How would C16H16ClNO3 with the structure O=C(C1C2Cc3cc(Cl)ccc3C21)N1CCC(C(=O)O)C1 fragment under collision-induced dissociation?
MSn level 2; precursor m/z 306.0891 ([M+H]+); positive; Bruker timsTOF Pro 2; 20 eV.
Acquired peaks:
abundant (above 30% of base peak): 191.026, 116.071, 306.090
less abundant (5-30%): 98.060, 163.031
low abundance (below 5%): 156.057
Collision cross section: 174.6
